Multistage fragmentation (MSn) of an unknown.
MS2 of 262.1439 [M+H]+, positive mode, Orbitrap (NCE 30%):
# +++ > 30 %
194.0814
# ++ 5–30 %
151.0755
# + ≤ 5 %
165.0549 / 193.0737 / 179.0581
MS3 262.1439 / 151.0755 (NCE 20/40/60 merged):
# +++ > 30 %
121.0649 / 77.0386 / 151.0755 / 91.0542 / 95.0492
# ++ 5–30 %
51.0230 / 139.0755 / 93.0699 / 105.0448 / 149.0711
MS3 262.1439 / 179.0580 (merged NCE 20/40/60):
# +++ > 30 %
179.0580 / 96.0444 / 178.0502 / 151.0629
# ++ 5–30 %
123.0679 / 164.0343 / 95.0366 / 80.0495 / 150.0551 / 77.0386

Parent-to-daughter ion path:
C15H20NO3+, minus C6H9NO gives C9H11O2+
C15H20NO3+, minus C6H11 gives C9H9NO3+
So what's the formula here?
C15H19NO3
Structure, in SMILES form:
COc1c(C)c(OCC=C(C)C)cc2c1CNC2=O
Any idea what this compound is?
Zinnimidine
Source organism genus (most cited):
Alternaria
